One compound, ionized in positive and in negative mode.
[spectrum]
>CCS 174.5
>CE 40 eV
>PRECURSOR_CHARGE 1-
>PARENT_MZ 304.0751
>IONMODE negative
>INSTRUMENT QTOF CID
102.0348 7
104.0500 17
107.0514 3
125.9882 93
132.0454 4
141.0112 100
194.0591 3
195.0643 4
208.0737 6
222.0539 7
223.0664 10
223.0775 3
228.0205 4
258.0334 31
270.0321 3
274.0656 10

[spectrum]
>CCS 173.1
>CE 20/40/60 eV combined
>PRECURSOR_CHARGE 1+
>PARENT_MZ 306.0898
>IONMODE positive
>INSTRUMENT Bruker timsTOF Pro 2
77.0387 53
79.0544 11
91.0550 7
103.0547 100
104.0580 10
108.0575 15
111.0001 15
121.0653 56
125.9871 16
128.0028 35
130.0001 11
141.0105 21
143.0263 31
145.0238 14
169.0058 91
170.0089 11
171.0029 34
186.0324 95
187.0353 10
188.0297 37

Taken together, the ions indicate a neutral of 305.0824 from 304.0751 as [M-H]-; 305.0825 from 306.0898 as [M+H]+.
Formula	C16H16ClNO3
Fragments	from the [M+H]+ precursor, 186.0324 C8H9ClNO2+, 169.0058 C8H6ClO2+, 121.0653 C8H9O+, 103.0547 C8H7+, 77.0387 C6H5+
Smiles	COc1cc(C(=O)NC(CO)c2ccccc2)ccc1Cl
Name	4-chloro-N-(2-hydroxy-1-phenylethyl)-3-methoxybenzamide
